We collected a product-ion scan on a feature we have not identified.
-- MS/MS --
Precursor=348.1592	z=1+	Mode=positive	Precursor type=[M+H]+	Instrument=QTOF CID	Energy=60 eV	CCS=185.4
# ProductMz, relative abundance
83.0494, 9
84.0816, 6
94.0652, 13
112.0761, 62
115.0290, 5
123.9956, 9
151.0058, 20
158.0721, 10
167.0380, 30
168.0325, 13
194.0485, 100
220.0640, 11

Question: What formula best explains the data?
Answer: C17H22ClN5O
Question: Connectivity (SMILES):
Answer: Cc1nc(N2CCN(C3CCNC(=O)CC3)CC2)c(Cl)cc1C#N
